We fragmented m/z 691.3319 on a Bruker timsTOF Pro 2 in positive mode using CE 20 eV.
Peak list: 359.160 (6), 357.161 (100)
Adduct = [2M+Na]+
Neutral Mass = 334.1715
Formula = C18H26N2O2S
Fragments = 357.161 C18H26N2NaO2S+
